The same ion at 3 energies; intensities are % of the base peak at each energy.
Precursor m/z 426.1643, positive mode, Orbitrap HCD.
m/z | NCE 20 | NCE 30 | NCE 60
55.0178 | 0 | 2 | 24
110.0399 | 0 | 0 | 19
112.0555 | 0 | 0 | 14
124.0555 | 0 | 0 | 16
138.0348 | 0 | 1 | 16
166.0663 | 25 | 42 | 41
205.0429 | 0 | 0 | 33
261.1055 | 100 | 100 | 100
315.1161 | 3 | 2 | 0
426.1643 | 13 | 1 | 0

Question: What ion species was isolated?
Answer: [M+H]+
Question: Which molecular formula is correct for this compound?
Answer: C23H24FN3O2S
Question: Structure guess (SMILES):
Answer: Fc1ccc(NC(=O)CCSc2nc3c(c(CC)c2C#N)C(=O)CC(C)(C)C3)cc1
